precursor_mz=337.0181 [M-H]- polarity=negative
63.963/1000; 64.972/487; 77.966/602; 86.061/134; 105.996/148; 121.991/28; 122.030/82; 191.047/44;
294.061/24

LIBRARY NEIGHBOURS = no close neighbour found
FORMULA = C12H16Cl2N2O3S
PRECURSOR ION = C12H15Cl2N2O3S-
SMILES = CC(C)NC(=O)C(C)NS(=O)(=O)c1c(Cl)cccc1Cl
NAME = 2-(2,6-dichlorobenzenesulfonamido)-N-(propan-2-yl)propanamide
INSTRUMENT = Bruker timsTOF Pro 2
COLLISION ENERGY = 60 eV
CCS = 168.4
